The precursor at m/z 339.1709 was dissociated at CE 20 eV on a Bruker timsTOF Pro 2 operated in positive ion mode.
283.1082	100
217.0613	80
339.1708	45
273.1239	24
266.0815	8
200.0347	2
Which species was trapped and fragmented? [M+H-H2O]+
Molecule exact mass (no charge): 356.1736
Which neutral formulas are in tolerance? C20H24N2O4 (+1.6 ppm), C18H26F2N2OS (+2.2 ppm), C11H29N6O3PS (-4.9 ppm), C20H24F4O (-6.0 ppm), C10H23ClF2N10 (-6.1 ppm); 61 CHNOPSFCl formulas within 10 ppm
Neutral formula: C20H24N2O4
What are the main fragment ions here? 283.1082 C16H15N2O3+; 273.1239 C15H17N2O3+; 266.0815 C16H12NO3+; 217.0613 C11H9N2O3+
Output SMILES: CC(C)(C)NC(=O)c1cccc(NC(=O)C2C3C=CC(C3)C2C(=O)O)c1
